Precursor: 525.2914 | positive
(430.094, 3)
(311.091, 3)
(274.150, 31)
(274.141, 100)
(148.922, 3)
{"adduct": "[2M+Na]+", "formula": "C14H21NO3", "fragments": "274.141 C14H21NNaO3+", "instrument": "Bruker timsTOF Pro 2", "collision_energy": "40 eV", "ccs": "238.1"}
